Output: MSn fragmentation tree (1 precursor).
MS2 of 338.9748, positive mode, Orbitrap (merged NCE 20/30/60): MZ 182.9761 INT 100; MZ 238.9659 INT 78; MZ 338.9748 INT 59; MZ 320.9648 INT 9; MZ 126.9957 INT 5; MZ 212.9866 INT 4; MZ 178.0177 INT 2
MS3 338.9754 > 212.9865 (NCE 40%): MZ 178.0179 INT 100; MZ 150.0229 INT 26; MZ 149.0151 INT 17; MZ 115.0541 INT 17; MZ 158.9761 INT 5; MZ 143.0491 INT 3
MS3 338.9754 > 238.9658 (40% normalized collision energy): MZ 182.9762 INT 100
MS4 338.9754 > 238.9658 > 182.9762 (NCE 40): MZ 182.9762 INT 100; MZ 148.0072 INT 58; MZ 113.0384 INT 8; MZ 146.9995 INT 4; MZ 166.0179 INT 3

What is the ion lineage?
C14H9Cl2N2O2S+ -(C4H2N2OS)-> C10H7Cl2O+
C14H9Cl2N2O2S+ -(C3H4N2S)-> C11H5Cl2O2+ -(C2O2)-> C9H5Cl2+
Which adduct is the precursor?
[M+H]+
Determine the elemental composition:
C14H8Cl2N2O2S
Compound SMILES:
c1(-c2ccc(C(=O)Nc3nccs3)o2)ccc(Cl)cc1Cl
What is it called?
5-(2,4-dichlorophenyl)-N-(1,3-thiazol-2-yl)furan-2-carboxamide
